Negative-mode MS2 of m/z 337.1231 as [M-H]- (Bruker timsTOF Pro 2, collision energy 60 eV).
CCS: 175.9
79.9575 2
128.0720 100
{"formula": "C16H22N2O4S", "fragments": "128.0720 C6H10NO2-", "groups": "carboxylic acid, sulfonamide, benzene ring, piperidine", "smiles": "C(=O)(O)C1CCN(S(=O)(=O)NC2(Cc3ccccc3)CC2)CC1", "name": "1-[(1-benzylcyclopropyl)sulfamoyl]piperidine-4-carboxylic acid"}
